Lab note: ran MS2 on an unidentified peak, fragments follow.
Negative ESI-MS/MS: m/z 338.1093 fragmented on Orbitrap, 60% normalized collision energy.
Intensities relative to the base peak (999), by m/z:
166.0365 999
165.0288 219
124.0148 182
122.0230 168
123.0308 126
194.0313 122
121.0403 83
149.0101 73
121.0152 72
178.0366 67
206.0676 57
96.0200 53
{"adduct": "[M-H]-", "formula": "C13H17N5O6", "class": "Nucleosides, nucleotides, and analogues > Purine nucleosides", "smiles": "C(O)C1OC(n2c(=O)n(CC=C)c3c(=O)nc(N)[nH]c32)C(O)C1O"}
